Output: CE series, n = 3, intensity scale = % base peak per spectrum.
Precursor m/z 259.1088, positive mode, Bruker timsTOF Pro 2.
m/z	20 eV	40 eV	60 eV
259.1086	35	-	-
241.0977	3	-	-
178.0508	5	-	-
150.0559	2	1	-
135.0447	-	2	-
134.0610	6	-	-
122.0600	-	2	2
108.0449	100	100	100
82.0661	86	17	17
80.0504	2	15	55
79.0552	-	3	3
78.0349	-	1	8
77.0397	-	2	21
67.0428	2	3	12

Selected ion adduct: [M+H]+. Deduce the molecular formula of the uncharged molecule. C14H14N2O3. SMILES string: Cc1cc(NC(=O)c2cccn2C)ccc1C(=O)O.
